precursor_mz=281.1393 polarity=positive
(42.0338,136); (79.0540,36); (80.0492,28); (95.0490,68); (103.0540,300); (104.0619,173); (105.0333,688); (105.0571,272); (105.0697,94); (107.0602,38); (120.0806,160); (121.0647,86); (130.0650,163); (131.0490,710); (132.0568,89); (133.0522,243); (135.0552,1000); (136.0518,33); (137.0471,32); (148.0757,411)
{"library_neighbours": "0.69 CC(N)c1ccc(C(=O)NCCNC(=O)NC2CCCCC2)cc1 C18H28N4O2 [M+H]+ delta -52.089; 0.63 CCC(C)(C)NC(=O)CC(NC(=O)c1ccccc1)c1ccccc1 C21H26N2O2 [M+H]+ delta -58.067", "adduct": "[M+H]+", "formula": "C16H16N4O", "groups": "amide; primary amine; benzene ring; pyridine", "smiles": "c1(NC(=O)c2ccc(C(C)N)cc2)ccnc2[nH]ccc12", "instrument": "Orbitrap ID-X", "collision_energy": "NCE 60%"}
